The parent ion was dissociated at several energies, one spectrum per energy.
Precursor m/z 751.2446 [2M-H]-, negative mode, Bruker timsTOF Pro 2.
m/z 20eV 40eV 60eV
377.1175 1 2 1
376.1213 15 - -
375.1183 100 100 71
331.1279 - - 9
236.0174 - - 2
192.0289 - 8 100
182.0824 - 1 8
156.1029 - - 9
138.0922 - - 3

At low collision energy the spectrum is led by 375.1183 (C19H20FN2O3S-); at high energy, 192.0289 (C10H7FNS-) takes over.
{"fragments": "375.1183 C19H20FN2O3S-; 192.0289 C10H7FNS-", "formula": "C19H21FN2O3S", "smiles": "O=C(O)CCC1CCCCN1C(=O)c1cnc(Cc2ccc(F)cc2)s1"}
